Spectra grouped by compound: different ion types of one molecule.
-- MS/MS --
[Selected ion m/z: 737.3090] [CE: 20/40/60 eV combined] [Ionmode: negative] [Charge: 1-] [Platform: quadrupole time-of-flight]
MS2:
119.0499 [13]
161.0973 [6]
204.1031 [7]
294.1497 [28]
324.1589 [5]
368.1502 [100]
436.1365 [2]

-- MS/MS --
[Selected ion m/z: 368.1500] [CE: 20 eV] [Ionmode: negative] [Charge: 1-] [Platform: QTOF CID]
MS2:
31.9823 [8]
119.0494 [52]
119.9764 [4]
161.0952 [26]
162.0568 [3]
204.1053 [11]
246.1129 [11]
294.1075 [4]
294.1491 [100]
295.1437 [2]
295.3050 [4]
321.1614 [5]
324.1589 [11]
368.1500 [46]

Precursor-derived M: 369.1581 from 737.3090 as [2M-H]-, 369.1573 from 368.1500 as [M-H]-.
Question: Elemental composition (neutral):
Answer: C21H23NO5
Question: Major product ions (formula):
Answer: from the [M-H]- precursor, 324.1589 C20H22NO3-, 294.1491 C19H20NO2-, 246.1129 C14H16NO3-, 161.0952 C11H13O-, 119.0494 C8H7O-
Question: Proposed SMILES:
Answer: COc1ccc(CNC(=O)C2(c3ccccc3)CCOCC2)cc1C(=O)O
Question: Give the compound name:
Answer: 2-methoxy-5-{[(4-phenyloxan-4-yl)formamido]methyl}benzoic acid
